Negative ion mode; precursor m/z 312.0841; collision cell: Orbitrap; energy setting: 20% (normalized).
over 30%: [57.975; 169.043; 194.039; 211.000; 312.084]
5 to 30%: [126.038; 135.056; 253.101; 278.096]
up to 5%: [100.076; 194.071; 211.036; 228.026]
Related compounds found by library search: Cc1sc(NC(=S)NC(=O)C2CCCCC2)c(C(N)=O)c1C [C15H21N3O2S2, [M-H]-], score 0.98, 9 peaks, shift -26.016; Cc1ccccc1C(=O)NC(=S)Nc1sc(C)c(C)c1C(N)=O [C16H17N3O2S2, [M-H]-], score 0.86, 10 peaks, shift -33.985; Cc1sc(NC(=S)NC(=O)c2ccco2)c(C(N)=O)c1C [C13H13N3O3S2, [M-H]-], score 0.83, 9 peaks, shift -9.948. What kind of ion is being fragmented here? [M-H]-. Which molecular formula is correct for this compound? C13H19N3O2S2. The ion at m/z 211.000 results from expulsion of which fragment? C5H11NO. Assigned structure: Cc1sc(NC(=S)NC(=O)CC(C)C)c(C(N)=O)c1C.
